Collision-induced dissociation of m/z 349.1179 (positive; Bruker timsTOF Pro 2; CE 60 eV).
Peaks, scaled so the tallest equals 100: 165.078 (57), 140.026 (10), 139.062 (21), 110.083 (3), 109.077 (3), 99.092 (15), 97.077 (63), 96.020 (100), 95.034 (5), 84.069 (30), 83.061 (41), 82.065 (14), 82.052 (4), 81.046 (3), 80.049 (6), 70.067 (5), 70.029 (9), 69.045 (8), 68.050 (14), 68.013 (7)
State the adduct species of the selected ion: [M+H]+
How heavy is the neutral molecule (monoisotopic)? 348.1102
Which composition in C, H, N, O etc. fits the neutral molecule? C15H17ClN6O2
Which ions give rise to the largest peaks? 165.078 C7H9N4O+, 97.077 C5H9N2+, 96.020 C3H2N3O+
Elucidated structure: O=C(CN1CCN(C(=O)c2c[nH]nn2)CC1)Nc1ccccc1Cl
